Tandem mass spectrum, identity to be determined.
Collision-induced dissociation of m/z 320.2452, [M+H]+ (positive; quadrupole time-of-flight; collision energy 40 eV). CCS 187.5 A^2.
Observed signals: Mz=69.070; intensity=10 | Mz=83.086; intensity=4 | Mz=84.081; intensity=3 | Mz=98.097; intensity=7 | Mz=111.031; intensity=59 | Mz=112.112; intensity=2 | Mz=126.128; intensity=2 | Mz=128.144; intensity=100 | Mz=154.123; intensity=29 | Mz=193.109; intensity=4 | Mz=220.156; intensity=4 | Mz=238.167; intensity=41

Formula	C17H29N5O
Smiles	CCC1CCCN(C(=O)Nc2ncn(C3CCCCC3)n2)CC1
Name	N-(1-cyclohexyl-1H-1,2,4-triazol-3-yl)-4-ethylazepane-1-carboxamide
